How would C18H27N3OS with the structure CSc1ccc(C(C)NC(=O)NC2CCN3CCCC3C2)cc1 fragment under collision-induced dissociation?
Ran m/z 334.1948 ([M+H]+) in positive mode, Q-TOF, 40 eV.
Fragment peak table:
M (5-30%): [104.0627,135.0269,136.0348,141.1393,167.1188]
S (above 30% of base peak): [124.1127,151.0584]
Ion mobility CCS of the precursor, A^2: 183.7
